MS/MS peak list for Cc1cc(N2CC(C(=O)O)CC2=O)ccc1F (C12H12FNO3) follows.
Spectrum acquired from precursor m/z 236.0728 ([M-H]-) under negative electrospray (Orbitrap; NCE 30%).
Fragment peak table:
strong (>30%): 99.0083 [C4H3O3-] 192.0825 [C11H11FNO-]
medium (5-30%): 55.0184 [C3H3O-] 67.0184 [C4H3O-] 124.0563 [C7H7FN-] 150.0355 206.0617 [C11H9FNO2-] 236.0723 [C12H11FNO3-]
weak (<5%): 44.9977 [CHO2-] 178.0668 [C10H9FNO-]
